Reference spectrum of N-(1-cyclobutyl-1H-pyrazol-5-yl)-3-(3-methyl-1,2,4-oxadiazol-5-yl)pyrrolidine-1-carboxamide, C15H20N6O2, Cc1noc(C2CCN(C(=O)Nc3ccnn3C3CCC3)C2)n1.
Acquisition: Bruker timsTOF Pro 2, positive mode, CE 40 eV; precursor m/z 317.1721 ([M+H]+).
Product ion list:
70.066 Th / 0.09 C4H8N+
98.061 Th / 0.19 C5H8NO+
110.035 Th / 1.00 C4H4N3O+
122.035 Th / 0.46 C5H4N3O+
125.071 Th / 0.52 C6H9N2O+
154.098 Th / 0.81 C7H12N3O+
164.082 Th / 0.61 C8H10N3O+
180.077 Th / 0.36 C8H10N3O2+
